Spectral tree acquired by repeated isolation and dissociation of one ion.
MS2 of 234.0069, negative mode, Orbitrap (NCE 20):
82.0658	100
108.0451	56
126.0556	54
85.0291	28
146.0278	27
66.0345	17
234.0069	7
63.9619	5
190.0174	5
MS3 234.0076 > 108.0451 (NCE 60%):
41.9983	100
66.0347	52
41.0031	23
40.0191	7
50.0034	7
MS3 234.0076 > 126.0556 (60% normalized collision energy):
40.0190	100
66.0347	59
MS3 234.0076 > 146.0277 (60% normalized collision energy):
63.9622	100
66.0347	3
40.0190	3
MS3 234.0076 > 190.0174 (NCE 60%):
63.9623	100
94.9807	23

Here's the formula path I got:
C7H8NO6S- -(CH2O5S)-> C6H6NO-
C7H8NO6S- -(CO4S)-> C6H8NO2-
C7H8NO6S- -(C2O4)-> C5H8NO2S-
C7H8NO6S- -(CO2)-> C6H8NO4S-
1. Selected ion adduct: [M-H]-
2. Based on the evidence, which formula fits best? C7H9NO6S
3. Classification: Carboxylic acids and derivatives / Amino acids, peptides, and analogues
4. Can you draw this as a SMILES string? O=C(O)C1(N)CS(=O)(=O)C2C(C(=O)O)C21
